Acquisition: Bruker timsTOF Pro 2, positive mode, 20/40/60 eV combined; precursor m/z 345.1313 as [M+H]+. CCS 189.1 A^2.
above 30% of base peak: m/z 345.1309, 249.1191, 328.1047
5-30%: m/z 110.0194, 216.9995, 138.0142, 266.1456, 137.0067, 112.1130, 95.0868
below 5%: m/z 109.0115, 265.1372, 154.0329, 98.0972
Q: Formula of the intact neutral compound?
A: C15H24N2O3S2
Q: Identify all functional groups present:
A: amide, primary amine, piperidine, thiophene
Q: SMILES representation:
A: Cc1sc(C(=O)N2CCCC(C)C2CN)cc1CS(C)(=O)=O
